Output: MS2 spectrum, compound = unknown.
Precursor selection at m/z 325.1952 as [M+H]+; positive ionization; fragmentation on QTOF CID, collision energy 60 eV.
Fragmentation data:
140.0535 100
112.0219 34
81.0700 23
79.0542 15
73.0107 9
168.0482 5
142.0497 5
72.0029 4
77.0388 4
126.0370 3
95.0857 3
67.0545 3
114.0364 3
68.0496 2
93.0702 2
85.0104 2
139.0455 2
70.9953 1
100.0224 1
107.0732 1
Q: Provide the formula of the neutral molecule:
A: C17H28N2O2S
Q: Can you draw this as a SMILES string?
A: Cc1csc(CCCC(=O)NC(C(C)C)C2(CO)CCC2)n1
